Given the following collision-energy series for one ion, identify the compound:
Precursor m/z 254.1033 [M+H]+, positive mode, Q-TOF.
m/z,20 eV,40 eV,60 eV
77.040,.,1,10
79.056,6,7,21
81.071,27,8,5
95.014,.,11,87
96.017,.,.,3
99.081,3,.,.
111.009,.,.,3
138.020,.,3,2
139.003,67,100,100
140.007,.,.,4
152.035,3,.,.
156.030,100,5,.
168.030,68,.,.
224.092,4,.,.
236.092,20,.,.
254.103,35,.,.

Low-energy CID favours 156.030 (C6H6NO4+), whereas high-energy CID favours 139.003 (C6H3O4+).
fragments	236.092 C12H14NO4+; 168.030 C7H6NO4+; 156.030 C6H6NO4+; 139.003 C6H3O4+; 95.014 C5H3O2+; 81.071 C6H9+; 79.056 C6H7+
formula	C12H15NO5
name	5-{[2-(oxolan-2-yl)ethyl]carbamoyl}furan-2-carboxylic acid
smiles	O=C(O)c1ccc(C(=O)NCCC2CCCO2)o1
